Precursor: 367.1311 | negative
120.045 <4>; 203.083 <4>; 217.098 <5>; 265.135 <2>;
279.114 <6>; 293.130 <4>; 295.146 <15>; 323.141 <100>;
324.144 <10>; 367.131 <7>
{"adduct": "[M-H]-", "formula": "C20H20N2O5", "smiles": "COc1ccc(CNC(=O)c2cccc(N3CCCC3=O)c2)cc1C(=O)O", "instrument": "Bruker timsTOF Pro 2", "collision_energy": "20/40/60 eV combined", "ccs": "188.1"}
